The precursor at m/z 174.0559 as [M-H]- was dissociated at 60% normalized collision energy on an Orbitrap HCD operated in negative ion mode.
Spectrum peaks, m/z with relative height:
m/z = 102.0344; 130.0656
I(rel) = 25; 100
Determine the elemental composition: C10H9NO2. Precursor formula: C10H8NO2-. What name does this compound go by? 3-cyano-4-ethylbenzoic acid. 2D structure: c1c(C(=O)O)ccc(CC)c1C#N.
